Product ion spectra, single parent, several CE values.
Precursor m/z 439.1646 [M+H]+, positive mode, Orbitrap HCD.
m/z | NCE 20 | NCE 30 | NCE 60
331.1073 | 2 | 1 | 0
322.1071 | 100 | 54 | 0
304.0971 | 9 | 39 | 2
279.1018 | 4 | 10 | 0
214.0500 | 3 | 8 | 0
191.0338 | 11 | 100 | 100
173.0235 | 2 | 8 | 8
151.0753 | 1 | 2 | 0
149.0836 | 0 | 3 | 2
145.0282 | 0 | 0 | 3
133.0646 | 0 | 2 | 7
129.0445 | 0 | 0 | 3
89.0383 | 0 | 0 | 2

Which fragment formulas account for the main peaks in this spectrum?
322.1071 C19H16NO4+, 304.0971 C19H14NO3+
What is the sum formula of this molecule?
C27H22N2O4
Enter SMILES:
COc1ccc(C(CNC(=O)c2cc3ccccc3oc2=O)c2c[nH]c3ccccc23)cc1
